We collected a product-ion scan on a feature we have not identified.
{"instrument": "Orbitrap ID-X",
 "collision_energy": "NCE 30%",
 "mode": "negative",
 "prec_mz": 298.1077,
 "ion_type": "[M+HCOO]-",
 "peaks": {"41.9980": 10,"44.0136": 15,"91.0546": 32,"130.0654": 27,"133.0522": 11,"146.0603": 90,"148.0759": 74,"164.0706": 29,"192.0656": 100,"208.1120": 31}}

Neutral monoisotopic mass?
253.1103
Proposed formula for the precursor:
C17H16NO4-
Give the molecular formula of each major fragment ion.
208.1120 C15H14N-, 164.0706 C9H10NO2-, 148.0759 C9H10NO-, 146.0603 C9H8NO-, 133.0522 C8H7NO-, 130.0654 C9H8N-, 91.0546 C7H7-, 44.0136 CH2NO-
Any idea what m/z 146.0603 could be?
C9H8NO-
Assign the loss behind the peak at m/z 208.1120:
C2H2O4
So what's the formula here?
C16H15NO2
DBE:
10
Which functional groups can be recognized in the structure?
lactone; secondary amine; benzene ring; morpholine
Inferred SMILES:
C1(c2ccccc2)NCC(=O)OC1c1ccccc1
What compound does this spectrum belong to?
(5R,6S)-5,6-diphenyl-2-morpholinone
